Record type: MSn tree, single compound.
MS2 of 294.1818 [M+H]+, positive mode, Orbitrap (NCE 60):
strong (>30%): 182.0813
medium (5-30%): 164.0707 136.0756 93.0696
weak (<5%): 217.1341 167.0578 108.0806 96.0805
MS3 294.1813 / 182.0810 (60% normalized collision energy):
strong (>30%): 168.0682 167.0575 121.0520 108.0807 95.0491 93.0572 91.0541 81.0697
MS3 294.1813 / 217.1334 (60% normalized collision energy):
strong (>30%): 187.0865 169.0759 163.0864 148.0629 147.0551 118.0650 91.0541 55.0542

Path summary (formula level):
C15H24N3O3+, minus C2H7NO2 gives C13H17N2O+
Determine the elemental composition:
C15H23N3O3
Candidate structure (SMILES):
CNC(=O)C(NC(=O)c1ccc(C(C)C)[nH]c1=O)C(C)C
